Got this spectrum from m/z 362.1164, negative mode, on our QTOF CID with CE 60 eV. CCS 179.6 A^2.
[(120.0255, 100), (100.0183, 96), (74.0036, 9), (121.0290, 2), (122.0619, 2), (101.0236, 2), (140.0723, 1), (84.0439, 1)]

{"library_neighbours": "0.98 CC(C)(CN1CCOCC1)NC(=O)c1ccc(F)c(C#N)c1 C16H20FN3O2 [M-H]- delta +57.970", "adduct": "[M+HCOO]-", "formula": "C16H16FN3O3", "smiles": "N#Cc1cc(C(=O)N2CC3COCCC3(C(N)=O)C2)ccc1F"}
